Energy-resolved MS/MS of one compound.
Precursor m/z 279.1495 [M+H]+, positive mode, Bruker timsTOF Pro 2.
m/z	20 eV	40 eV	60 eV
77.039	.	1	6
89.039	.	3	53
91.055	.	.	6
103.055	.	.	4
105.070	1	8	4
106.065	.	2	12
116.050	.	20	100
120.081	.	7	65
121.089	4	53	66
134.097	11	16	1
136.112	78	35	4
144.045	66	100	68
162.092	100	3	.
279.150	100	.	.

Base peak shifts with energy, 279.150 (C18H19N2O+) first, then 116.050 (C8H6N+) at the top of the ramp.
{"fragments": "162.092 C10H12NO+; 144.045 C9H6NO+; 136.112 C9H14N+; 134.097 C9H12N+; 121.089 C8H11N+; 120.081 C8H10N+; 116.050 C8H6N+; 89.039 C7H5+", "formula": "C18H18N2O", "smiles": "c1[nH]c2ccccc2c1C(=O)N(C)c1cc(C)cc(C)c1"}
